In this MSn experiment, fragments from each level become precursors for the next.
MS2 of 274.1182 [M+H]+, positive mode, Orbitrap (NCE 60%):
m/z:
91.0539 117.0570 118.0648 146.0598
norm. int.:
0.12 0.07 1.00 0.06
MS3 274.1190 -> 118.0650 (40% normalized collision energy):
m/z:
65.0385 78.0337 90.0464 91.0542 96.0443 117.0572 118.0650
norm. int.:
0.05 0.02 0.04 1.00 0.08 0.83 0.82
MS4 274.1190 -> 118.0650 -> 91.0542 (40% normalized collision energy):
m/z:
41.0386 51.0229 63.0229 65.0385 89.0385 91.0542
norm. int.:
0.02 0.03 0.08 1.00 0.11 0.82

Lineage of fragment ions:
C14H16N3O3+ -(C6H8N2O3)-> C8H8N+ -(CHN)-> C7H7+
FORMULA	C14H15N3O3
SMILES	O=C1CCC(NC(=O)C2CCc3cccnc32)C(=O)N1
